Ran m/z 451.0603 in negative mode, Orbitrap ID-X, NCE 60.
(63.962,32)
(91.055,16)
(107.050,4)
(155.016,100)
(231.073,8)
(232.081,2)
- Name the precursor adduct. [M-H]-
- Neutral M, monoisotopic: 452.0676
- Formula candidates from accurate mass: C20H18F2N2O4S2 (-0.1 ppm), C12H15Cl2F5N8O (+2.2 ppm), C12H23Cl2F5N4S2 (+3.2 ppm), C17H17ClF4N4O2S (-4.7 ppm); 204 CHNOPSFCl formulas within 5 ppm
- Formula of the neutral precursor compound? C20H18F2N2O4S2
- Can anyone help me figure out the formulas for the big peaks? 91.055 C7H7-, 63.962 O2S-
- Write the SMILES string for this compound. Cc1ccc(S(=O)(=O)Nc2cc(F)c(F)cc2NS(=O)(=O)c2ccc(C)cc2)cc1
